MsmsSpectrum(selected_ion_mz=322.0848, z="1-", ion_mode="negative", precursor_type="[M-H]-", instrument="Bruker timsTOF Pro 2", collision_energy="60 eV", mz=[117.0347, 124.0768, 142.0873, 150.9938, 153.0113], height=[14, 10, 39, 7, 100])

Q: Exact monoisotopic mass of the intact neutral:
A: 323.0924
Q: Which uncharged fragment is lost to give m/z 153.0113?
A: C8H11NO3
Q: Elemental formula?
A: C16H18ClNO4
Q: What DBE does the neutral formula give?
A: 8
Q: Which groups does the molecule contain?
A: carboxylic acid; amide; benzene ring; aryl chloride
Q: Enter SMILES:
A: O=C(O)C1CCC(NC(=O)C2Cc3cc(Cl)ccc3O2)CC1
Q: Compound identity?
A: 4-(5-chloro-2,3-dihydro-1-benzofuran-2-amido)cyclohexane-1-carboxylic acid
